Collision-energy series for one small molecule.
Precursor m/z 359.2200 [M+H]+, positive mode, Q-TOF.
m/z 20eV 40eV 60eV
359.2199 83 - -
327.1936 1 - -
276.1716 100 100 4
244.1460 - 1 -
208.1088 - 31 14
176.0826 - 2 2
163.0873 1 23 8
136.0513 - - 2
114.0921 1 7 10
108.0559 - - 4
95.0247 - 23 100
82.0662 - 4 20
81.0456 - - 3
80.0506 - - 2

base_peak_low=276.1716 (C15H22N3O2+); base_peak_high=95.0247 (C4H3N2O+)
FRAGMENTS: 276.1716 C15H22N3O2+; 208.1088 C10H14N3O2+; 163.0873 C9H11N2O+; 95.0247 C4H3N2O+; 82.0662 C5H8N+
FORMULA: C18H26N6O2
SMILES: n1c(N)ccn1CC1CC(OC)CN1C(=O)c1ccn(C2CCCC2)n1
NAME: 1-{[(2S,4R)-1-(1-cyclopentyl-1H-pyrazole-3-carbonyl)-4-methoxypyrrolidin-2-yl]methyl}-1H-pyrazol-3-amine
